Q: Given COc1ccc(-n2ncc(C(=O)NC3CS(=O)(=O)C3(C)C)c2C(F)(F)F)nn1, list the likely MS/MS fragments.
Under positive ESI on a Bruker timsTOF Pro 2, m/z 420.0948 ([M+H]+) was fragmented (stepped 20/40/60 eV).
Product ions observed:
{"peak_mz": [271.0444, 420.0953, 248.0585, 228.0523, 223.0433, 251.0384, 340.1023, 176.0460, 356.1334, 268.0649, 109.0403, 286.1307, 400.0895, 243.0491, 320.0963, 244.0572, 289.0550],
 "rel_int": [1.000, 0.921, 0.196, 0.092, 0.078, 0.078, 0.075, 0.064, 0.054, 0.049, 0.042, 0.042, 0.039, 0.039, 0.039, 0.033, 0.032]}
CCS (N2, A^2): 194.7
